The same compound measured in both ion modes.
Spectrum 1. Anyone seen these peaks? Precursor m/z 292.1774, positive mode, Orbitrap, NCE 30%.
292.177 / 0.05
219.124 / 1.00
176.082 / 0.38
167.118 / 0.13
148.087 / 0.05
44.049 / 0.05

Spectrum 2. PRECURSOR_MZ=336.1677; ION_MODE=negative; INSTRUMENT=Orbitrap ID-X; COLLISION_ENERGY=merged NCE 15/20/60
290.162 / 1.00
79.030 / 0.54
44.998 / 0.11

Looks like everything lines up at 291.1701 from 292.1774 as [M+H]+; 291.1695 from 336.1677 as [M+HCOO]- neutral.
1. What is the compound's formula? C14H21N5O2
2. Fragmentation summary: from the [M+H]+ precursor, 219.124 C11H15N4O+, 176.082 C9H10N3O+, 167.118 C9H15N2O+, 148.087 C8H10N3+, 44.049 C2H6N+
3. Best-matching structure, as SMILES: N(C)(C)C(=O)CN1CCC(NC(=O)c2ccnnc2)CC1
